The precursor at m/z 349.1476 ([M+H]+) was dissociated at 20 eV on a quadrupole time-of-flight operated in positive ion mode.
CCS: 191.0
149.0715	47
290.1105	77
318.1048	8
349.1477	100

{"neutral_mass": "348.1398", "formula": "C17H18F2N4O2", "fragments": "318.1048 C16H14F2N3O2+, 290.1105 C15H14F2N3O+, 149.0715 C8H9N2O+", "neutral_losses": "CH5N (methylamine) to 318.1048", "name": "2-(3,4-difluorophenyl)-2-{[6-(dimethylamino)pyridin-3-yl]formamido}-N-methylacetamide", "smiles": "CNC(=O)C(NC(=O)c1ccc(N(C)C)nc1)c1ccc(F)c(F)c1"}
